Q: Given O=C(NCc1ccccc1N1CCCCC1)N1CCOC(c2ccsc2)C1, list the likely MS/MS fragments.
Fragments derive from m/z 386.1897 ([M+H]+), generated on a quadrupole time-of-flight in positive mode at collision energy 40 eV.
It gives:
>30%	174.129 [C12H16N+]
5-30%	146.097 [C10H12N+]	162.128 [C11H16N+]	196.043 [C9H10NO2S+]	217.134 [C13H17N2O+]
<5%	118.066 [C8H8N+]
Collision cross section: 194.7
